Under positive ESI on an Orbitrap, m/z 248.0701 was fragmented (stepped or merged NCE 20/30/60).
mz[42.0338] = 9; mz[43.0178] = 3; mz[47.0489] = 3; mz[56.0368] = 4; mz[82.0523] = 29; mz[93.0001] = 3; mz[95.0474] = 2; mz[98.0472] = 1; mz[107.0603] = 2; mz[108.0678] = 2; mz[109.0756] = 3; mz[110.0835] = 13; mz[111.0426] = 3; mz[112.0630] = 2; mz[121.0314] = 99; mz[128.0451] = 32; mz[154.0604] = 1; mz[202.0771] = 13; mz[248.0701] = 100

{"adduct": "[M+H]+", "candidate_formulas": "C8H13N3O4S (+0.6 ppm), C6H15F2N3OS2 (+1.5 ppm), C16H9NO2 (-2.0 ppm), C6H15FNO6P (+2.9 ppm); 13 CHNOPSFCl formulas within 5 ppm", "formula": "C8H13N3O4S", "fragments": "202.0771 C8H14N2O2S+, 128.0451 C4H6N3O2+, 121.0314 C4H9O2S+, 110.0835 C6H10N2+, 82.0523 C4H6N2+", "neutral_losses": "NO2 (a nitro radical) to 202.0771", "class": "Azoles / Imidazoles", "smiles": "CCS(=O)(=O)CCn1c([N+](=O)[O-])cnc1C", "name": "tinidazole"}
